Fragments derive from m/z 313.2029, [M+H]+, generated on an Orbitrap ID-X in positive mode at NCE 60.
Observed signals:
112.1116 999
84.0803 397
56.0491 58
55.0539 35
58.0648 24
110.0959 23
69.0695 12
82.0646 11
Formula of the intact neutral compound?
C18H24N4O
Enter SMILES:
CCN1CCCC1CNCc1cccc(Oc2ncccn2)c1
Known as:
N-[(1-ethyl-2-pyrrolidinyl)methyl]-N-[3-(2-pyrimidinyloxy)benzyl]amine
